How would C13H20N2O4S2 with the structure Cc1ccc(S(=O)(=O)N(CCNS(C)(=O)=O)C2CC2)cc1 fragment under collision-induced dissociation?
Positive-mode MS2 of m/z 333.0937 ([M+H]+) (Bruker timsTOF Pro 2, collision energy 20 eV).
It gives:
abundant, 30-100%	139.0220, 177.0701, 178.0777, 333.0942
less abundant, 5-30%	122.0272, 155.0173, 165.0706, 193.0652
CCS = 166.3
